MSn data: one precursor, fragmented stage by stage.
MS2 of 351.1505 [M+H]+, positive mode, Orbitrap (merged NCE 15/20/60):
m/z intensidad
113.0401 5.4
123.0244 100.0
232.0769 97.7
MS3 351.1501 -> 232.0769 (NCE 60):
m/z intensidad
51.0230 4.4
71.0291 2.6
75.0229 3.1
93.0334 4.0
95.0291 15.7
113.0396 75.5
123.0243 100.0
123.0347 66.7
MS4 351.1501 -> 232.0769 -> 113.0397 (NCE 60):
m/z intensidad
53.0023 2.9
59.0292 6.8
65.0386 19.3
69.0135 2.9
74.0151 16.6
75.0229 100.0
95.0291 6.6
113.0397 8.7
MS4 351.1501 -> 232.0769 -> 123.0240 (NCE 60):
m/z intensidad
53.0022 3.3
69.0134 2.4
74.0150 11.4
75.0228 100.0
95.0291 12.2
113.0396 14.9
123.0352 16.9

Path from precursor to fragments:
C21H20FN2O2+ -(C8H9N)-> C13H11FNO2+ -(C6H7NO)-> C7H4FO+
FORMULA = C21H19FN2O2
SMILES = O=C(NCC(c1ccco1)N1CCc2ccccc21)c1cccc(F)c1
